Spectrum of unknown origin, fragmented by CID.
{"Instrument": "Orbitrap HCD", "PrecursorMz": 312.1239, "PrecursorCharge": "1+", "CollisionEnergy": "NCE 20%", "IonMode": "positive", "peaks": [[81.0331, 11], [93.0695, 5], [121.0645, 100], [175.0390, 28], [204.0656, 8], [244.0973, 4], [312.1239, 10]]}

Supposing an [M+H-H2O]+ ion, M works out to 312.1239 + 17.0033 = 329.1272 Da.
Filtering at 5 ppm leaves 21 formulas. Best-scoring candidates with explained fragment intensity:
C13H22F3NO3S -0.2 ppm, 100%
C11H19N7O3S +0.5 ppm, 100%
C18H19NO5 +2.6 ppm, 100%
Candidate C18H19NO5 preferred (+2.6 ppm, RDBE 10); candidates such as C11H19N7O3S achieve the same coverage only with more heteroatom kinds.
Assigned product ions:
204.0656 C11H10NO3+, loss of C7H8O
175.0390 C10H7O3+, loss of C8H11NO
121.0645 C8H9O+, loss of C10H9NO3
93.0695 C7H9+, loss of C11H9NO4
81.0331 C5H5O+, loss of C13H13NO3
Annotation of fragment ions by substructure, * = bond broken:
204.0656 *CNC(=O)c1cc2cccc(OC)c2o1
175.0390 *C(=O)c1cc2cccc(OC)c2o1
121.0645 *CC(*)(C)Cc1ccco1
81.0331 *Cc1ccco1
What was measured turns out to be COc1cccc2cc(C(=O)NCC(C)(O)Cc3ccco3)oc12, i.e. C18H19NO5.
